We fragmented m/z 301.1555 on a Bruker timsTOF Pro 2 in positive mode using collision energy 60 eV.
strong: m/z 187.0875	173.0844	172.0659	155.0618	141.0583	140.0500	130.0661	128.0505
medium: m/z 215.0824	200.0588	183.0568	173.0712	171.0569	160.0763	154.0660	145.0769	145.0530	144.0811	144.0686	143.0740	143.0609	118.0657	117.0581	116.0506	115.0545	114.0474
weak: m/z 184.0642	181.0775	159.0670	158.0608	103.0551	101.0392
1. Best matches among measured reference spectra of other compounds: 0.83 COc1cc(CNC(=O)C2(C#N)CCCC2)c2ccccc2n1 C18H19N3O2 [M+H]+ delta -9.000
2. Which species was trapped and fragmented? [M+H]+
3. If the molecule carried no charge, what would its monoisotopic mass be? 300.1474
4. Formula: C17H20N2O3
5. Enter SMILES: COc1cc(CNC(=O)C2(OC)CCC2)c2ccccc2n1
